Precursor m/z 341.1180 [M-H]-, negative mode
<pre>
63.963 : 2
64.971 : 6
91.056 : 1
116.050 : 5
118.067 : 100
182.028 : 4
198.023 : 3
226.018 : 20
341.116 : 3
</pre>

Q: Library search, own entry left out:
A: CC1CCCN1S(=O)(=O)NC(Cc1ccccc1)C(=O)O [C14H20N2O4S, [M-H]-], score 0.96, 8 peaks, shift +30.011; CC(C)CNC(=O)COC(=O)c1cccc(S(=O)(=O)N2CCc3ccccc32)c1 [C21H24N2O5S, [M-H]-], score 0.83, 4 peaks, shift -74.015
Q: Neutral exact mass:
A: 342.1249
Q: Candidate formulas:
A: C15H22N2O5S (+1.0 ppm), C14H24ClFO6 (+2.1 ppm), C13H19ClF4N4 (+5.4 ppm); 74 CHNOPSFCl formulas within 10 ppm
Q: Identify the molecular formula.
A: C15H22N2O5S
Q: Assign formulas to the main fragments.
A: 226.018 C9H8NO4S-, 182.028 C8H8NO2S-, 118.067 C8H8N-, 116.050 C8H6N-, 64.971 HO2S-
Q: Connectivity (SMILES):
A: COC1CCN(S(=O)(=O)NC(Cc2ccccc2)C(=O)O)CC1
Q: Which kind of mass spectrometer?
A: Bruker timsTOF Pro 2
Q: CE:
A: stepped 20/40/60 eV
Q: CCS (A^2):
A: 180.6
